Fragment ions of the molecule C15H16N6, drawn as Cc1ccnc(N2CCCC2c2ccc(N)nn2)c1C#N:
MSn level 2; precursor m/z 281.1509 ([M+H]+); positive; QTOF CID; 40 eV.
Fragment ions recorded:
186.1029	7	C11H12N3+
172.0879	3	C10H10N3+
148.0874	100	C8H10N3+
146.0719	23	C8H8N3+
136.0873	6	C7H10N3+
133.0639	77	C7H7N3+
131.0610	22	C8H7N2+
121.0765	9	C7H9N2+
119.0606	4	C7H7N2+
107.0607	3	C6H7N2+
104.0500	6	C7H6N+
94.0656	5	C6H8N+
